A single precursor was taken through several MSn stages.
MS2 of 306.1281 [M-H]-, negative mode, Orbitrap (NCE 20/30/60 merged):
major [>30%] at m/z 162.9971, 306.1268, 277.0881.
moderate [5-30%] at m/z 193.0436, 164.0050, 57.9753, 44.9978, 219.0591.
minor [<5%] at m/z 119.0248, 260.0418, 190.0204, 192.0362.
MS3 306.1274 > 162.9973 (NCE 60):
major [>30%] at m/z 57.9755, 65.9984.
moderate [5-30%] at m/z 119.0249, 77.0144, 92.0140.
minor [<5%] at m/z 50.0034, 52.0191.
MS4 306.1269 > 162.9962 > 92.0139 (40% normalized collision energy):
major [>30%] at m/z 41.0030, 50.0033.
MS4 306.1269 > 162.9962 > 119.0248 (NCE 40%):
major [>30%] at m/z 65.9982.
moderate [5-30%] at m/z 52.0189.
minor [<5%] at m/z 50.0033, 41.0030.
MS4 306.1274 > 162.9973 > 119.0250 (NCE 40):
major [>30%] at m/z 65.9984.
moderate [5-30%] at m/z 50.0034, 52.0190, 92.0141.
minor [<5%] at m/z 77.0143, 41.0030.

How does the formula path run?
C15H20N3O2S- -(C8H17NO)-> C7H3N2OS- -(CS)-> C6H3N2O-
C15H20N3O2S- -(C8H17NO)-> C7H3N2OS- -(CS)-> C6H3N2O-
Q: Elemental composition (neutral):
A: C15H21N3O2S
Q: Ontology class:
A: Organoheterocyclic compounds > Benzimidazoles
Q: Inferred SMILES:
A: CCOc1ccc2nc(SCCN3CCOCC3)[nH]c2c1
Q: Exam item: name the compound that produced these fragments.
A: Fabomotizole
